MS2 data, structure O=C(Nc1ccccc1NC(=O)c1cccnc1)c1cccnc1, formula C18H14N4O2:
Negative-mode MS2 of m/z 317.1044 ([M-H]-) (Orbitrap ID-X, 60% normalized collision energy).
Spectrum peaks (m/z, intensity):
m/e  norm. int.
41.9980  27
44.9977  13
78.0344  7
103.0299  4
116.0138  3
133.0401  18
159.0192  100
195.0555  54
210.0670  3
211.0742  31
236.0456  4
238.0614  93
